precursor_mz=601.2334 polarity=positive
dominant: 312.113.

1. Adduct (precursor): [2M+Na]+
2. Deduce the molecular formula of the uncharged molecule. C15H16FN3O2
3. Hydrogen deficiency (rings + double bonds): 9
4. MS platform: Bruker timsTOF Pro 2
5. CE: 20 eV
6. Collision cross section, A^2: 236.4
